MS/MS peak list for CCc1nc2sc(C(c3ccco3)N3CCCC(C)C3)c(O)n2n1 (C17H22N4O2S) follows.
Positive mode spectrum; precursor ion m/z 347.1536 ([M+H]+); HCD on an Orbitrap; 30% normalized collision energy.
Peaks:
strong (>30%): 100.112 [C6H14N+] 248.049 [C11H10N3O2S+]
medium (5-30%): 84.080 [C5H10N+] 165.011 [C7H5N2OS+] 208.079 220.054 [C10H10N3OS+]
weak (<5%): 91.054 [C7H7+]
